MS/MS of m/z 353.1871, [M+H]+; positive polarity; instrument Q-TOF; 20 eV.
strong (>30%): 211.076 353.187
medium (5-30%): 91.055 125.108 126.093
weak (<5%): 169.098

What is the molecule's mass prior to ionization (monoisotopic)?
352.1787
How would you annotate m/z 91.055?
C7H7+
Formula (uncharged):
C21H24N2O3
Compound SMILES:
O=C(NCCCN1CCCC1=O)c1ccc(OCc2ccccc2)cc1
